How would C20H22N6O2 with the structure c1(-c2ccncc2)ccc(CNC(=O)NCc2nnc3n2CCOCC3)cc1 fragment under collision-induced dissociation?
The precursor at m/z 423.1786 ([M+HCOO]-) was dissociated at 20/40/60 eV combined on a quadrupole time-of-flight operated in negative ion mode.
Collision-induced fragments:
  95.0492 106
  96.0569 27
  137.0834 385
  167.0942 884
  226.0991 157
  347.1637 63
  377.1742 999
  423.1797 37
